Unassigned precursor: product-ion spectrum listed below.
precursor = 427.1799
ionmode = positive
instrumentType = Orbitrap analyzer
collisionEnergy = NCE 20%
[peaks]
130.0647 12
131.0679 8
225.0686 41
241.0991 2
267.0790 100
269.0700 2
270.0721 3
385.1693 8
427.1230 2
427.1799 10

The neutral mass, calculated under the [M+H]+ assumption, is 427.1799 - 1.0073 = 426.1726 Da.
Elemental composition C22H26N4O3S (+0.1 ppm, RDBE 12), picked from 83 formulas within 5 ppm.
Working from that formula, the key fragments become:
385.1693 C20H25N4O2S+, loss of ketene (C2H2O)
267.0790 C12H15N2O3S+, loss of C10H12N2
225.0686 C10H13N2O2S+, loss of C12H14N2O
130.0647 C9H8N+, loss of C13H19N3O3S; indolylmethyl (quinolinium)
Compound: CC(=O)N(CC1CCCO1)c1nc(C)c(C(=O)NCCc2c[nH]c3ccccc23)s1; Formula: C22H26N4O3S
What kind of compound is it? Indoles
